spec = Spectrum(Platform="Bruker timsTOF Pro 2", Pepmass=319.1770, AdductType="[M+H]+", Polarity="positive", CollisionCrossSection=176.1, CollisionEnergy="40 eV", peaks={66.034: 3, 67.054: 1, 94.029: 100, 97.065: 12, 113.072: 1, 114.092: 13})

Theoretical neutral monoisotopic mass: 318.1692. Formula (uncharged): C16H22N4O3. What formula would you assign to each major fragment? 114.092 C6H12NO+, 97.065 C6H9O+, 94.029 C5H4NO+, 66.034 C4H4N+. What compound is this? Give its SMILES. c1(C(NC(=O)c2ccc[nH]2)C2CCOCC2)nc(C(C)C)no1. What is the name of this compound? N-[(oxan-4-yl)[3-(propan-2-yl)-1,2,4-oxadiazol-5-yl]methyl]-1H-pyrrole-2-carboxamide.
